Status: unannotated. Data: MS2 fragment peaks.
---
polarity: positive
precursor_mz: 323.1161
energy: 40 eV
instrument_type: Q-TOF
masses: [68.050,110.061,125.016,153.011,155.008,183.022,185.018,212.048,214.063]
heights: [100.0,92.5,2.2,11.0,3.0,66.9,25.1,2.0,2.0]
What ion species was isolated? [M+H]+. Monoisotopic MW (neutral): 322.1084. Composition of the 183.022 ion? C9H8ClO2+. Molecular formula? C16H19ClN2O3. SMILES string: COC(=O)c1ccc(Cl)c(CN(C)Cc2c(C)noc2C)c1.
